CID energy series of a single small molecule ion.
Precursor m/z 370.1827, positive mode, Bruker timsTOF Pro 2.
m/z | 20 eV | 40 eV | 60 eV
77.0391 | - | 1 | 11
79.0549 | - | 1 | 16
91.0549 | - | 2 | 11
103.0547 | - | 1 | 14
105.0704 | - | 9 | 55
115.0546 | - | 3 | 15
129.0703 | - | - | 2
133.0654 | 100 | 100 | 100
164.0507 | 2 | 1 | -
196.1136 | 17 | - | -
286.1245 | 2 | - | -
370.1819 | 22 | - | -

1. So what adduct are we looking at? [M+H]+
2. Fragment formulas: 196.1136 C11H15FNO+, 133.0654 C9H9O+, 115.0546 C9H7+, 105.0704 C8H9+, 103.0547 C8H7+, 77.0391 C6H5+
3. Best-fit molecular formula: C22H24FNO3
4. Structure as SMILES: O=C(CC1OCCc2ccccc21)N(c1cccc(F)c1)C1CCOCC1
